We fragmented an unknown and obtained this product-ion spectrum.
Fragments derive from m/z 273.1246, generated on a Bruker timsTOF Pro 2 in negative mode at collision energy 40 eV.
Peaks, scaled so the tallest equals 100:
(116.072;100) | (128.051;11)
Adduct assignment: [M-H]-
What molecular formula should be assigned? C15H18N2O3
Identify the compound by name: 2-[2-(1H-indol-3-yl)acetamido]-3-methylbutanoic acid
Please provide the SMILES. CC(C)C(NC(=O)Cc1c[nH]c2ccccc12)C(=O)O
Taxonomic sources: Solanum lycopersicum
